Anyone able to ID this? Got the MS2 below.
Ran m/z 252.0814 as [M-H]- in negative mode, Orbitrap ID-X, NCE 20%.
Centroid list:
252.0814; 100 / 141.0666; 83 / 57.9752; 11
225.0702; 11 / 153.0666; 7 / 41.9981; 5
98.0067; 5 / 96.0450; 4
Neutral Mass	253.0885
Fragments	225.0702 C10H13N2O2S-; 153.0666 C7H9N2O2-; 141.0666 C6H9N2O2-; 98.0067 C4H4NS-; 41.9981 CNO-
Neutral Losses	CHN (hydrogen cyanide) to 225.0702
Formula	C11H15N3O2S
Rdbe	6
Smiles	Cc1ncsc1CNC(=O)C1CCNC(=O)C1
